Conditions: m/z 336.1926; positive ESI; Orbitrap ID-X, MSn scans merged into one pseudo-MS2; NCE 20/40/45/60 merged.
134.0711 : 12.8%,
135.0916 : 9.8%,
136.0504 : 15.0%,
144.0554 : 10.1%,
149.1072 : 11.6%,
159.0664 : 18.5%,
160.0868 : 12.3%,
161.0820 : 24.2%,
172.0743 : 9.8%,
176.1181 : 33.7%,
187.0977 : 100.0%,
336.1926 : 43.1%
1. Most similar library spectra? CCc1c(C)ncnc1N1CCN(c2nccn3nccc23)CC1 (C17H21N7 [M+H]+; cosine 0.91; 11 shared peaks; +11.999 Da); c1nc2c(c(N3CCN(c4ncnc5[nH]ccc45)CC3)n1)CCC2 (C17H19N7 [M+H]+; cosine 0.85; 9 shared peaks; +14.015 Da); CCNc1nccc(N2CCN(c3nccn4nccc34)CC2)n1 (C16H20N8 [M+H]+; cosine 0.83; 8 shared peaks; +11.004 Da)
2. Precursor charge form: [M+H]+
3. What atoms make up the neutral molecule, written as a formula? C18H21N7
4. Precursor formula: C18H22N7+
5. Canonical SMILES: Cc1nc(C2CC2)cc(N2CCN(c3nccn4nccc34)CC2)n1
